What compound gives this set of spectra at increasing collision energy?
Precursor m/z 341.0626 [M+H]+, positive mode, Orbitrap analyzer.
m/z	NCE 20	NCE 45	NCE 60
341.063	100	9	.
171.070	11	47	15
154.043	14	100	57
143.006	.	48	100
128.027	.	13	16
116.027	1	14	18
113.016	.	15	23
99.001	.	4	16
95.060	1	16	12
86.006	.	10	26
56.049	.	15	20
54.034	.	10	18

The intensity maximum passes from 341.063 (C14H15ClFN4OS+) at low energy to 143.006 (C7H5ClF+) at high energy.
- What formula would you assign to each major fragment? 171.070 C6H11N4S+; 154.043 C6H8N3S+; 143.006 C7H5ClF+; 116.027 C3H6N3S+; 95.060 C5H7N2+; 56.049 C3H6N+; 54.034 C3H4N+
- Anyone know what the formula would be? C14H14ClFN4OS
- Structure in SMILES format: Cc1nnc(N2CC(NC(=O)Cc3c(F)cccc3Cl)C2)s1
